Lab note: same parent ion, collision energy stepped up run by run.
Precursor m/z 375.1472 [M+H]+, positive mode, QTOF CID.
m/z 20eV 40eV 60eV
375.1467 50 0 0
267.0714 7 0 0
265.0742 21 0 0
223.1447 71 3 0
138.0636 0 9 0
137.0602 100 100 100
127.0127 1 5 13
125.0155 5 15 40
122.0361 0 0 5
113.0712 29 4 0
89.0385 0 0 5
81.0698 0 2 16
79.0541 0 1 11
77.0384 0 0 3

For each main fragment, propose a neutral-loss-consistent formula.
265.0742 C13H14ClN2O2+, 223.1447 C12H19N2O2+, 137.0602 C8H9O2+, 125.0155 C7H6Cl+, 113.0712 C5H9N2O+, 81.0698 C6H9+, 79.0541 C6H7+
Suggest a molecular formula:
C20H23ClN2O3
Annotation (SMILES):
C1CN(C(=O)c2cc(C)c(CC)o2)CCN1C(=O)Cc1ccccc1Cl
